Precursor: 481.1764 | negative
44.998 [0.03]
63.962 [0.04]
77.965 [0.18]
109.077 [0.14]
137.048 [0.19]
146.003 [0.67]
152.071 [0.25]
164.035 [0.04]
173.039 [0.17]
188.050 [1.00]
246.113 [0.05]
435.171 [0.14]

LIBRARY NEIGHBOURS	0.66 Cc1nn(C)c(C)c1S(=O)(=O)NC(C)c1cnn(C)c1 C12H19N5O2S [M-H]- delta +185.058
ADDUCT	[M+HCOO]-
NEUTRAL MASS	436.1780
FORMULA	C20H28N4O5S
FRAGMENTS	188.050 C6H10N3O2S-, 152.071 C8H10NO2-, 146.003 C3H4N3O2S-
NAME	N-(3,5-DIMETHOXYPHENYL)-1-{[1-(PROPAN-2-YL)-1H-IMIDAZOL-4-YL]SULFONYL}PIPERIDINE-4-CARBOXAMIDE
SMILES	COc1cc(NC(=O)C2CCN(S(=O)(=O)c3cn(C(C)C)cn3)CC2)cc(OC)c1
INSTRUMENT	Orbitrap ID-X, MSn scans merged into one pseudo-MS2
COLLISION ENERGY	NCE 15/20/40/60 merged
